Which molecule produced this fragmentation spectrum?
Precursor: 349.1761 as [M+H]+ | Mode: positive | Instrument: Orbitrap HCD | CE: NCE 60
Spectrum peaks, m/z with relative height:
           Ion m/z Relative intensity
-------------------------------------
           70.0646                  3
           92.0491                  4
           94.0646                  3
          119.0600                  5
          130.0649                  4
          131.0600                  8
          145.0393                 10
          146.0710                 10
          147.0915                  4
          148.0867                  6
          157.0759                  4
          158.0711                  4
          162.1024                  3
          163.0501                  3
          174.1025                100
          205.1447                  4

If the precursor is [M+H]+, then M = 349.1761 - 1.0073 = 348.1688 Da.
29 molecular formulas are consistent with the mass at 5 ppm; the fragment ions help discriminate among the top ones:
C9H26FN6O5P +0.5 ppm, 64%
C14H20F4N6 +0.8 ppm, 88%
C18H24N2O5 +0.9 ppm, 27%
C19H20N6O -3.0 ppm, 98%
Peak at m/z 145.0393: consistent with C8H5N2O+ from C19H20N6O, impossible for C14H20F4N6.
best_formula=C19H20N6O ppm_error=-3.0 rdbe=13
Formulas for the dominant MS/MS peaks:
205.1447 C11H17N4+, loss of C8H4N2O
174.1025 C10H12N3+, loss of C9H9N3O
148.0867 C8H10N3+, loss of C11H11N3O
146.0710 C8H8N3+, loss of C11H13N3O
145.0393 C8H5N2O+, loss of C11H16N4
131.0600 C8H7N2+, loss of C11H14N4O
119.0600 C7H7N2+, loss of C12H14N4O
Hence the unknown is CN(C(=O)c1n[nH]c2ccccc12)C1CN(c2cc3c(nn2)CCC3)C1, corresponding to C19H20N6O.
